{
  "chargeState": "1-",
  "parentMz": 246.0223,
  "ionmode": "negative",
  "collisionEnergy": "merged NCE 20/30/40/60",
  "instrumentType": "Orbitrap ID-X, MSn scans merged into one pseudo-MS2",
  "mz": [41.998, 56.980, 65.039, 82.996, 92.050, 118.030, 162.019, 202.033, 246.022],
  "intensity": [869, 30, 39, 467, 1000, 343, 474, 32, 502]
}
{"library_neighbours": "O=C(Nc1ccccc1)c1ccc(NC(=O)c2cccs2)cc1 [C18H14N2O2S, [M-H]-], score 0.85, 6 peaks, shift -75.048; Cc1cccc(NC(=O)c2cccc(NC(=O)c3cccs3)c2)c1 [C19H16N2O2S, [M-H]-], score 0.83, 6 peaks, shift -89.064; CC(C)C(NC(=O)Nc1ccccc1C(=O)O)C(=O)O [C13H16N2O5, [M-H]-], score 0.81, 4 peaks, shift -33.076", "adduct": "[M-H]-", "formula": "C12H9NO3S", "fragments": "202.033 C11H8NOS-, 162.019 C8H4NO3-, 118.030 C7H4NO-, 92.050 C6H6N-, 82.996 C4H3S-, 41.998 CNO-", "diagnostic_ions": "41.998 = cyanate", "smiles": "c1cc(NC(=O)c2cccs2)ccc1C(=O)O"}
